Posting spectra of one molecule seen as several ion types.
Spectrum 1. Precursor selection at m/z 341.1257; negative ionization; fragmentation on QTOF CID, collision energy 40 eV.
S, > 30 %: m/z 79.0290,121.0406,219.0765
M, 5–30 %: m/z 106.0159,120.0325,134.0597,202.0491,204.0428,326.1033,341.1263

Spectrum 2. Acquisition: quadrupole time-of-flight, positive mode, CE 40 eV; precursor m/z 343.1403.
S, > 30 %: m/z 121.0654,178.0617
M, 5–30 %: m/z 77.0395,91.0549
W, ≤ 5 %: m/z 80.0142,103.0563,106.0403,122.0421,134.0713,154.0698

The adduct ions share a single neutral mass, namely 342.1330 from 341.1257 as [M-H]-, 342.1330 from 343.1403 as [M+H]+.
FORMULA	C17H18N4O4
FRAGMENTS	from the [M-H]- precursor, 326.1033 C16H14N4O4-, 204.0428 C9H6N3O3-, 134.0597 C8H8NO-, 121.0406 C6H5N2O-
SMILES	Cc1c(C#N)c(=O)n(CC(=O)NCc2cccc(OC)c2)c(=O)n1C
